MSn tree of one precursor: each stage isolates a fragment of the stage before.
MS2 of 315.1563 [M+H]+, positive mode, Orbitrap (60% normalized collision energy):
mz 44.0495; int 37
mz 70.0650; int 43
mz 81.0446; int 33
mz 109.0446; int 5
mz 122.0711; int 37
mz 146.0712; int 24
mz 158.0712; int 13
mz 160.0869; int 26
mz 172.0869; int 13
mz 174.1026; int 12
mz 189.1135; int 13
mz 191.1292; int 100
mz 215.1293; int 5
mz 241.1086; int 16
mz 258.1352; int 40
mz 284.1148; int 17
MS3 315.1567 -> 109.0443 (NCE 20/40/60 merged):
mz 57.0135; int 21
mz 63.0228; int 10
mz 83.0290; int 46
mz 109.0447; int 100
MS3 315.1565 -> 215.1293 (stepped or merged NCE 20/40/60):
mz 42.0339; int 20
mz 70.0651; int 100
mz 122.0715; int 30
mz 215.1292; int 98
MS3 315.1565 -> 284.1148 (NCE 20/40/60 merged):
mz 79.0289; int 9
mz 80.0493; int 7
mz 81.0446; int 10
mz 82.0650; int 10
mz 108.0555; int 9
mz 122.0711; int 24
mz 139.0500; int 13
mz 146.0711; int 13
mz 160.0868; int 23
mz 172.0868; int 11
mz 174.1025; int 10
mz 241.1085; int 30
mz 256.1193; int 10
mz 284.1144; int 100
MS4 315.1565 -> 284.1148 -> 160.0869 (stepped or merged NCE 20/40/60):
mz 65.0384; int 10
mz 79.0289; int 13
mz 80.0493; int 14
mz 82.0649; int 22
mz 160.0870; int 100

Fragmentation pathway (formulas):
C15H19N6O2+ -(CH5N)-> C14H14N5O2+ -(C5H4N2O2)-> C9H10N3+
formula	C15H18N6O2
smiles	C12CN(c3ccncn3)CC1CN(c1cc(=O)n(C)c(=O)[nH]1)C2
